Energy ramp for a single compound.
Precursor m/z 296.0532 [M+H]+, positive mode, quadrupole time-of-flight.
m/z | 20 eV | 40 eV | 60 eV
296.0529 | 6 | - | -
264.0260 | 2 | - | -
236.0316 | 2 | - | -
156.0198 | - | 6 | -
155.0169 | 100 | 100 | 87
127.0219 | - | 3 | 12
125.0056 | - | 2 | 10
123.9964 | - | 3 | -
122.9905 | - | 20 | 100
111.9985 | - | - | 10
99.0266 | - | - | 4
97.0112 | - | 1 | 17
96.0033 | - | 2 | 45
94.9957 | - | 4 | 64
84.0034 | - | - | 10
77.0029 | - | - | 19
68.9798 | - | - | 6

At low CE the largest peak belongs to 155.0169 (C7H7O2S+); by high CE, 122.9905 (C6H3OS+) is largest.
{"fragments": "155.0169 C7H7O2S+, 127.0219 C6H7OS+, 122.9905 C6H3OS+, 97.0112 C5H5S+, 96.0033 C5H4S+, 94.9957 C5H3S+", "formula": "C12H13N3O2S2", "smiles": "COC(=O)c1cc(CSc2nnc(C3CC3)[nH]2)cs1"}
